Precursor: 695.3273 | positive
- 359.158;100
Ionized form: [2M+Na]+
Top-ranked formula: C17H24N2O5
MS2 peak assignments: 359.158 C17H24N2NaO5+
Which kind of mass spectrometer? Bruker timsTOF Pro 2
Energy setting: 20 eV
Collision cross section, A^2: 275.6
